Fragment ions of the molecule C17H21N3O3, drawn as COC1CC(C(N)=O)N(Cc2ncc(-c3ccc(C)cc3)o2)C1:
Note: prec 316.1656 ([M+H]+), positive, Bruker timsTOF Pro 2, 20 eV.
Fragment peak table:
mz           RA
316.1661     7
271.1450     38
172.0763     100
117.0703     8
Ion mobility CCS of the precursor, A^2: 178.4
